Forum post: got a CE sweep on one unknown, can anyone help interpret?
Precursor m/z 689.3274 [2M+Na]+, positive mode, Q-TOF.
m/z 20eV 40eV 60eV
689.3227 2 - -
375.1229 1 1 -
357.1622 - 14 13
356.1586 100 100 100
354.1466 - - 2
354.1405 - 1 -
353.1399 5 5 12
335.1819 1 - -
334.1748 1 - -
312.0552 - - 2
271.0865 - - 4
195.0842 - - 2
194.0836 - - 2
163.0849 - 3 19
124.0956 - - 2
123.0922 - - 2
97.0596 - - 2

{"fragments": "356.1586 C17H23N3NaO4+, 163.0849 C7H12N2NaO+", "formula": "C17H23N3O4", "smiles": "CCc1[nH]c(C(=O)N2C3CCC2CC(=O)NC3)c(C)c1C(=O)OC", "name": "methyl 2-ethyl-4-methyl-5-{4-oxo-3,9-diazabicyclo[4.2.1]nonane-9-carbonyl}-1H-pyrrole-3-carboxylate"}
